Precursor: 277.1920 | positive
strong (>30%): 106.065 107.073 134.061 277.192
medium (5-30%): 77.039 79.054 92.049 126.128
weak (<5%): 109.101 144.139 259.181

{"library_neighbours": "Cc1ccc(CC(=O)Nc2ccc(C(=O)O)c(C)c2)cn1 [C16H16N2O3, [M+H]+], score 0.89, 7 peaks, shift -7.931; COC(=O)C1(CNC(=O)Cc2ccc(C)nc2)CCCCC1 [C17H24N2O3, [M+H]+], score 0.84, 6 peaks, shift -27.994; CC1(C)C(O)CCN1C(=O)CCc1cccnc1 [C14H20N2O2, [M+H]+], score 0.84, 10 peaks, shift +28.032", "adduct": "[M+H]+", "neutral_mass": "276.1838", "formula": "C16H24N2O2", "groups": "amide; alcohol; pyridine", "smiles": "Cc1ccc(CC(=O)N2CCC(O)CC(C)(C)C2)cn1", "instrument": "Bruker timsTOF Pro 2", "collision_energy": "stepped 20/40/60 eV", "ccs": "171.3"}
